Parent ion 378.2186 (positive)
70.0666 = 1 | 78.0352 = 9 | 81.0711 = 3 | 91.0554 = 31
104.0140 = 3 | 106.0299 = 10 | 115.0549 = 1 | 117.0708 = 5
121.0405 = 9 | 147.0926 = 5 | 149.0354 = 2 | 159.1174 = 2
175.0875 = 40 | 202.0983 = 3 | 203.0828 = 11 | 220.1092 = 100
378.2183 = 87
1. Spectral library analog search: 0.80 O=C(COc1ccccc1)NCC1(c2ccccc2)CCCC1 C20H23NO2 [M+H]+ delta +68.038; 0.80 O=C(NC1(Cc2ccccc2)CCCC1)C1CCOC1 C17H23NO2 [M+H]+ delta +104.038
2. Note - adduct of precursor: [M+H]+
3. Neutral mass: 377.2103
4. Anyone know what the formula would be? C23H27N3O2
5. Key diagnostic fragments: 91.0554 = benzyl/tropylium
6. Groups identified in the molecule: amide; benzene ring; pyridine; pyrrolidine
7. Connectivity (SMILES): C(=O)(NC1CCC(c2ccccc2)CC1)c1cccc(C(=O)N2CCCC2)n1
8. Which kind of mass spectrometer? Bruker timsTOF Pro 2
9. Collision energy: stepped 20/40/60 eV
10. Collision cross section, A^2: 207.9
